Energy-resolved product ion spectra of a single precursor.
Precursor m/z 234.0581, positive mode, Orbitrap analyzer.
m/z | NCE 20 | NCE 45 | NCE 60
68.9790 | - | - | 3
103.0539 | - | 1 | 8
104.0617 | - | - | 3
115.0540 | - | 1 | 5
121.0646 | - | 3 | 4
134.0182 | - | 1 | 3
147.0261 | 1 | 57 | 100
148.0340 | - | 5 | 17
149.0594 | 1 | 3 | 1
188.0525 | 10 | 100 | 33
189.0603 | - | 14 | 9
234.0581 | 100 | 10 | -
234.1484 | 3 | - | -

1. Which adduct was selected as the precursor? [M+H]+
2. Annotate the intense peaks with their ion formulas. 189.0603 C11H11NS+, 188.0525 C11H10NS+
3. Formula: C12H11NO2S
4. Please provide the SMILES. Cc1nc(-c2ccc(CC(=O)O)cc2)cs1
